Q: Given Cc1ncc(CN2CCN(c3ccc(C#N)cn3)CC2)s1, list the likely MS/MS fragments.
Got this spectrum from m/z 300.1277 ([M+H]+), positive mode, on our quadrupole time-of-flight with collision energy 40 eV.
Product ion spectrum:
112.0223  100; 172.0877  14; 146.0721  8; 70.9965  6; 100.0225  3
CCS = 177.4
